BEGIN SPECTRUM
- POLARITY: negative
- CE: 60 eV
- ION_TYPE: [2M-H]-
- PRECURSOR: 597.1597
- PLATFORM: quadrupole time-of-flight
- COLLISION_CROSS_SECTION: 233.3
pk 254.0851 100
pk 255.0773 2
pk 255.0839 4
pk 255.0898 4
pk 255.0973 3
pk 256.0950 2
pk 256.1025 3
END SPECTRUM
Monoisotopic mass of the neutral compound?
299.0827
From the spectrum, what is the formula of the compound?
C13H17NO5S
What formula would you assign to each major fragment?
254.0851 C12H16NO3S-
Notes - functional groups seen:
carboxylic acid; amide; methoxy; pyrrolidine; thiophene
Structure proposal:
COCC1CC(OC)CN1C(=O)c1ccc(C(=O)O)s1
Title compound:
5-[(2S,4S)-4-methoxy-2-(methoxymethyl)pyrrolidine-1-carbonyl]thiophene-2-carboxylic acid
